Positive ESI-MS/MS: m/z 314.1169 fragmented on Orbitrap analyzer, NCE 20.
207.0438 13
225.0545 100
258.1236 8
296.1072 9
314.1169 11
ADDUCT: [M+H]+
FORMULA: C21H15NO2
PRECURSOR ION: C21H16NO2+
NEUTRAL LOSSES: H2O (water) to 296.1072
SMILES: Cc1cccc(NC(=O)c2cccc3c2C(=O)c2ccccc2-3)c1
